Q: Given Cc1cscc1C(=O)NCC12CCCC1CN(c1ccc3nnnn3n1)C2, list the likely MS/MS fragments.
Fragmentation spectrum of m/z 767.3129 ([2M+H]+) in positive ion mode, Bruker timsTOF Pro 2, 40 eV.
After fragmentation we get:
> 30 %	384.162 [C18H22N7OS+]
5–30 %	125.007 [C6H5OS+] 263.122 [C14H19N2OS+]
